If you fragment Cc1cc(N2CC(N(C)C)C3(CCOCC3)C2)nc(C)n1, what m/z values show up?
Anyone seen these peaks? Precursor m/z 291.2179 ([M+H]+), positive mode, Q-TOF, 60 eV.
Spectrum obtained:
strong (>30%): 136.0875 70.0653 124.0873 188.1184
medium (5-30%): 150.1035 121.0759 108.0685 148.0873 109.0765 122.0841 122.0719 107.0610
